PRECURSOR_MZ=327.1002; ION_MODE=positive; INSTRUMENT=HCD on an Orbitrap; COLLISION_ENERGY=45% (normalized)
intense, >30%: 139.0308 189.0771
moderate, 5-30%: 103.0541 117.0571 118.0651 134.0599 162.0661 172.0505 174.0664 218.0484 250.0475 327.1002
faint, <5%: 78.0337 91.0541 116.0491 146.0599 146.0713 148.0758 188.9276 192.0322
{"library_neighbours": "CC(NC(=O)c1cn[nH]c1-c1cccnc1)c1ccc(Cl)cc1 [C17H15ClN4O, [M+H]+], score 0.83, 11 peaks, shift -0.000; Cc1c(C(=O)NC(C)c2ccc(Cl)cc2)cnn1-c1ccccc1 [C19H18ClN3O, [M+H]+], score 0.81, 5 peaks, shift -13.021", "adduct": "[M+H]+", "neutral_mass": "326.0934", "formula": "C17H15ClN4O", "smiles": "CC(NC(=O)c1ccc(-n2cccn2)nc1)c1ccc(Cl)cc1"}
